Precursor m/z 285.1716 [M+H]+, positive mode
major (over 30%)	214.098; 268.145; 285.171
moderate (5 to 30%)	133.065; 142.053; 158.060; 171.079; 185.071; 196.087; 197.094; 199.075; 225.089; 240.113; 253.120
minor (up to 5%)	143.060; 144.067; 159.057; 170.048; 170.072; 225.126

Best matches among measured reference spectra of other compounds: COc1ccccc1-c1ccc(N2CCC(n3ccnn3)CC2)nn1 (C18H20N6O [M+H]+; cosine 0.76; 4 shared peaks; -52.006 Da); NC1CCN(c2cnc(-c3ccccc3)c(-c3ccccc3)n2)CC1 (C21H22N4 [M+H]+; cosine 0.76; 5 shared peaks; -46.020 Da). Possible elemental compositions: C13H21FN4O2 (-1.9 ppm), C16H20N4O (+2.2 ppm), C14H25N2O2P (-3.7 ppm), C11H20F4N4 (+6.7 ppm); 17 CHNOPSFCl formulas within 10 ppm. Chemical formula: C16H20N4O. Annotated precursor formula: C16H21N4O+. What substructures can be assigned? methoxy; primary amine; benzene ring; piperidine; pyrimidine. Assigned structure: COc1ccc(-c2ccnc(N3CCC(N)CC3)n2)cc1. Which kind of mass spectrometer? Bruker timsTOF Pro 2. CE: 20/40/60 eV combined. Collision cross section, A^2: 170.4.
